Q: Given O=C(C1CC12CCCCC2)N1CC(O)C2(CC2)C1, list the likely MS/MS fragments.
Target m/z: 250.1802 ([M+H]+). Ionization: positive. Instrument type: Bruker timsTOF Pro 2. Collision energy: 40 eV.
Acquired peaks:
<pre>
96.081 = 100
91.054 = 88
67.054 = 38
93.070 = 36
109.101 = 32
95.085 = 31
77.038 = 29
79.054 = 28
94.065 = 26
81.070 = 25
119.085 = 20
137.096 = 16
68.049 = 11
117.071 = 6
81.057 = 6
69.070 = 5
95.049 = 5
109.065 = 5
80.049 = 4
122.062 = 3
</pre>
